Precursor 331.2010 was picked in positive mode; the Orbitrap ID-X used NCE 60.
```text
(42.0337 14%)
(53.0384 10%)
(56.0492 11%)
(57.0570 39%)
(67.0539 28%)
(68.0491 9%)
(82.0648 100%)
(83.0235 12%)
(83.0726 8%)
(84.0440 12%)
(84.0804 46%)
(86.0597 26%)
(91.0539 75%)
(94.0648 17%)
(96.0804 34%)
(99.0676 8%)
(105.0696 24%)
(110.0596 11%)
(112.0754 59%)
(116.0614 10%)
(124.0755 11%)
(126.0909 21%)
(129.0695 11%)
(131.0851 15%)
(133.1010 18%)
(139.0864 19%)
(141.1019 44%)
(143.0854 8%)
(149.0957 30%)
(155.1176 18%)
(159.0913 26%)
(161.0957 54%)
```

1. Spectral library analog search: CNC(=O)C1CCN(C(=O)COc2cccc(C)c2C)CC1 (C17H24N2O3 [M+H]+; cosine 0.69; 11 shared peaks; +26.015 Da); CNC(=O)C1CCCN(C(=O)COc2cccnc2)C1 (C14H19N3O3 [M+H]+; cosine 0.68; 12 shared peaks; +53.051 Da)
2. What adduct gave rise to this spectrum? [M+H]+
3. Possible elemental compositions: C17H28F2N2S (-1.2 ppm), C19H26N2O3 (-1.9 ppm), C10H28FN6O3P (-2.2 ppm); 14 CHNOPSFCl formulas within 5 ppm
4. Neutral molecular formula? C19H26N2O3
5. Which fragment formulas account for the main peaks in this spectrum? 161.0957 C11H13O+; 112.0754 C6H10NO+; 91.0539 C7H7+; 84.0804 C5H10N+; 82.0648 C5H8N+
6. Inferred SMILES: CNC(=O)C1CCN(C(=O)COc2ccc3c(c2)CCCC3)CC1
